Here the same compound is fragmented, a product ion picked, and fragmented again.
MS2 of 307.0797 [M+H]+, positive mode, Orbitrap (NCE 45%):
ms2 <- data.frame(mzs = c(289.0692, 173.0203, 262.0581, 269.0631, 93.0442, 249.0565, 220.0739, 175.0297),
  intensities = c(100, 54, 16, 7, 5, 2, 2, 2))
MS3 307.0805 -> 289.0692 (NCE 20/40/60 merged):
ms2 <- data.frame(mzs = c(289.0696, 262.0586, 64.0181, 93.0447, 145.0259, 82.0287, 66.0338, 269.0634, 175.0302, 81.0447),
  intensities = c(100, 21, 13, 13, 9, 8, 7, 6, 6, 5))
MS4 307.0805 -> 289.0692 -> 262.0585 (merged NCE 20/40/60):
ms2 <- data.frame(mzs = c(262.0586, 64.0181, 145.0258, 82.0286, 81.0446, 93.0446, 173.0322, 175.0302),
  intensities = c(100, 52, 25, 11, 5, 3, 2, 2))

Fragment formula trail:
C14H10F3N4O+ -(H2O)-> C14H8F3N4+ -(CHN)-> C13H7F3N3+
- Deduce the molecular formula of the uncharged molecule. C14H9F3N4O
- Which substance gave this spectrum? N-{[1,2,4]TRIAZOLO[4,3-A]PYRIDIN-8-YL}-3-(TRIFLUOROMETHYL)BENZAMIDE
- Elucidated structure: O=C(Nc1cccn2cnnc12)c1cccc(C(F)(F)F)c1
